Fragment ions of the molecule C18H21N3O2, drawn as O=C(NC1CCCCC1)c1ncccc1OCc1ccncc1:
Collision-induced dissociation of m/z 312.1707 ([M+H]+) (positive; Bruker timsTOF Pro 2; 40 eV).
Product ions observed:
  92.0502	0.60
  93.0578	1.00
  98.0970	0.06
  121.0403	0.10
  130.0660	0.05
  156.0690	0.07
  157.0771	0.49
  169.0770	0.05
  184.0635	0.09
  185.0720	0.90
  187.0877	0.35
  213.0674	0.33
Collision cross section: 184.0
